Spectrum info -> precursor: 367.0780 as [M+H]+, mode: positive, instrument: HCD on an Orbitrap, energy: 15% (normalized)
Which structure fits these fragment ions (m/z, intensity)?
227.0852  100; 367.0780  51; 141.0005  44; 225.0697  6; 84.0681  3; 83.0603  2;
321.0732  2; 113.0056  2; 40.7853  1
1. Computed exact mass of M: 366.0708
2. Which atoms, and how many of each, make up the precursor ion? C16H19N2O4S2+
3. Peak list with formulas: 227.0852 C10H15N2O2S+; 225.0697 C10H13N2O2S+; 141.0005 C6H5O2S+
4. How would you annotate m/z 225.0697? C10H13N2O2S+
5. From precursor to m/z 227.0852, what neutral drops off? C6H4O2S
6. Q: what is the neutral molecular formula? C16H18N2O4S2
7. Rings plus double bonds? 9
8. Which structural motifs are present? carboxylic acid, tertiary amine, sulfonamide, benzene ring, piperazine, thiophene
9. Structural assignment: O=C(O)C(c1ccsc1)N1CCN(S(=O)(=O)c2ccccc2)CC1
